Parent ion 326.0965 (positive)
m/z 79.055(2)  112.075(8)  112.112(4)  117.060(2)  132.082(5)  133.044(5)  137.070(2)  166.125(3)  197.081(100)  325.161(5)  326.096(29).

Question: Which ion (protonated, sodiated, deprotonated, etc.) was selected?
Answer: [M+Na]+
Question: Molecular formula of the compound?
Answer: C17H15F2NO2
Question: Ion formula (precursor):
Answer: C17H15F2NNaO2+
Question: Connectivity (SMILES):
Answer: O=C(NC1CC1)C(Oc1ccc(F)c(F)c1)c1ccccc1
Question: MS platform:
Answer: Bruker timsTOF Pro 2
Question: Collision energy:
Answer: 20/40/60 eV combined
Question: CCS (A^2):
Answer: 182.0
